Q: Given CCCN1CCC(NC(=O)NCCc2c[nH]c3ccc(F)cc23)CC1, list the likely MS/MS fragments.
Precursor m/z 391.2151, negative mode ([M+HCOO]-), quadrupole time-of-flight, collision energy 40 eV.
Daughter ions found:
big peaks (above 30% of base peak): 177.0832
mid-size peaks (5-30%): 160.0575; 345.2093
CCS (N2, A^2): 278.4
